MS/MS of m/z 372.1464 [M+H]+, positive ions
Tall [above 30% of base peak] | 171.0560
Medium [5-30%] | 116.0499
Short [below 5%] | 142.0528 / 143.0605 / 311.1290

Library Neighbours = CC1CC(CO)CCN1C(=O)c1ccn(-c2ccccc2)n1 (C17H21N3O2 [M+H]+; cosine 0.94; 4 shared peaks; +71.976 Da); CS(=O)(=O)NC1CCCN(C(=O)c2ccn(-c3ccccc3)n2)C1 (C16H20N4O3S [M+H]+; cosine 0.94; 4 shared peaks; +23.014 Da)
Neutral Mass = 371.1382
Candidate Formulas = C21H17N5O2 (+2.4 ppm), C16H23FN3O4P (-5.1 ppm), C12H25N3O8S (+7.8 ppm), C26H17N3 (-8.4 ppm), C15H21F4NO5 (+9.5 ppm); 79 CHNOPSFCl formulas within 10 ppm
Formula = C21H17N5O2
Smiles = Cc1cc(Oc2ncccn2)ccc1NC(=O)c1ccn(-c2ccccc2)n1
Instrument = Bruker timsTOF Pro 2
Collision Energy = 40 eV
Ccs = 199.5
